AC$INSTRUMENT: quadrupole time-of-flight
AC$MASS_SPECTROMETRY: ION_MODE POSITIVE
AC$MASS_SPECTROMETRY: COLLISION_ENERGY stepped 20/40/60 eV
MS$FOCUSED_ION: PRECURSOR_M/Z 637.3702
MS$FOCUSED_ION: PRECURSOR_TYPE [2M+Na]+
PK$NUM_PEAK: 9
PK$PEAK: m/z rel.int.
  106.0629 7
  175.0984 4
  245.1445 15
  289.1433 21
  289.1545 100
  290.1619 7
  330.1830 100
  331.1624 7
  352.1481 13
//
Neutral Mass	307.1896
Formula	C16H25N3O3
Fragments	289.1545 C16H21N2O3+; 106.0629 C5H9NNa+
Groups	amide; morpholine
Smiles	Cc1noc(C)c1N(C)CC(=O)N1CCOC2CCCCC21
